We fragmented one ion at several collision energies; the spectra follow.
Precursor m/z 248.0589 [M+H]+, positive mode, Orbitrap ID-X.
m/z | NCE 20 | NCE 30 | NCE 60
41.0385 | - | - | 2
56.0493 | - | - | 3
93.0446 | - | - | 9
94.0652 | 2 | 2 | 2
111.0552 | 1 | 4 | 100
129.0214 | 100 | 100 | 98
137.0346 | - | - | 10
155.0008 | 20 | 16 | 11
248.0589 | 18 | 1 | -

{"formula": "C12H10ClN3O", "class": "Organoheterocyclic compounds > Pyridines and derivatives > Halopyridines", "smiles": "O=C(Nc1ccccc1)Nc1ccnc(Cl)c1", "name": "Forchlorfenuron"}
